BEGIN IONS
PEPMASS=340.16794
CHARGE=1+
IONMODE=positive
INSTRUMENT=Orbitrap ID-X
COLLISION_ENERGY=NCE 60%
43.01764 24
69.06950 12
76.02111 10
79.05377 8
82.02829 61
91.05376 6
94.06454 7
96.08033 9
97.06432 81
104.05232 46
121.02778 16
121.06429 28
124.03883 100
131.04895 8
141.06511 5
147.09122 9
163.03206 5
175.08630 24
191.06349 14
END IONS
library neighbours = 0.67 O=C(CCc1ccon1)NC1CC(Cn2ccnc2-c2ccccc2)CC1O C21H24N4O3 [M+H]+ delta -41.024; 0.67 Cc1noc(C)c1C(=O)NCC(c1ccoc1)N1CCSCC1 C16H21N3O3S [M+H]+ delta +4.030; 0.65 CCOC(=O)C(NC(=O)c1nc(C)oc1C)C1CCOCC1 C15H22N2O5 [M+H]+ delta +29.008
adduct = [M+H]+
formula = C16H25N3O3S
precursor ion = C16H26N3O3S+
fragments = 175.08630 C10H11N2O+, 124.03883 C6H6NO2+, 121.06429 C8H9O+, 121.02778 C7H5O2+, 104.05232 C4H10NS+, 97.06432 C6H9O+, 82.02829 C4H4NO+, 43.01764 C2H3O+
rdbe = 6
smiles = O1CCC(CNC(=O)c2c(C)noc2C)(N2CCSCC2)CC1
